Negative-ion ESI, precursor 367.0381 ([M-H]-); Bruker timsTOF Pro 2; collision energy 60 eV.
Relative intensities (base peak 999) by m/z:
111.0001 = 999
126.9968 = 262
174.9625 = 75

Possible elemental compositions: C13H13ClN6O3S (-1.3 ppm), C21H17ClS2 (-1.7 ppm), C9H21ClN2O7S2 (-6.8 ppm); 176 CHNOPSFCl formulas within 10 ppm. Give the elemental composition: C13H13ClN6O3S. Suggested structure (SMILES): Cc1nc(Cn2nnc(NS(=O)(=O)c3ccc(Cl)cc3)c2C)no1.
